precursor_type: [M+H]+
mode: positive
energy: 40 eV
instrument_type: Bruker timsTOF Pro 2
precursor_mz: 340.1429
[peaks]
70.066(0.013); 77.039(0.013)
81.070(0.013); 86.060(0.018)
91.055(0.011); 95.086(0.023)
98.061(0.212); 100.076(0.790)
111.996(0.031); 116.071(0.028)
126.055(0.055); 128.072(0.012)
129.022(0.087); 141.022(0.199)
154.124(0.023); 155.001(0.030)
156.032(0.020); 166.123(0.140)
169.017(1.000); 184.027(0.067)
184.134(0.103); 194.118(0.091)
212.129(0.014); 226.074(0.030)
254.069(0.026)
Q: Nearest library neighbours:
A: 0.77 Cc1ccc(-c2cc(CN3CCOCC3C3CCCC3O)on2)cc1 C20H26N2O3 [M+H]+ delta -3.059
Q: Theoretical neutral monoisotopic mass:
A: 339.1350
Q: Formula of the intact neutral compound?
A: C16H22ClN3O3
Q: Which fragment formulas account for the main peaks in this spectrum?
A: 169.017 C7H6ClN2O+, 100.076 C5H10NO+, 98.061 C5H8NO+
Q: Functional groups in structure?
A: amide; alcohol; tertiary amine; pyridine; morpholine; aryl chloride
Q: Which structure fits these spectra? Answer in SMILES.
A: O=C(CN1CCOCC1C1CCCC1O)Nc1ccc(Cl)cn1
